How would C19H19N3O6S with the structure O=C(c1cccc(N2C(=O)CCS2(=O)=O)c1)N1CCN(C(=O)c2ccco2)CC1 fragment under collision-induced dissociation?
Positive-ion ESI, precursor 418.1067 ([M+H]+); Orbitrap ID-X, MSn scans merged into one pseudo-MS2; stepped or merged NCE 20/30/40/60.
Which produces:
mz: 55.018 63.023 82.995 90.034 91.054 110.006 118.065 138.001 146.023 165.996 238.017 418.107
RelativeIntensity: 7 10 5 17 6 15 10 4 7 29 100 18
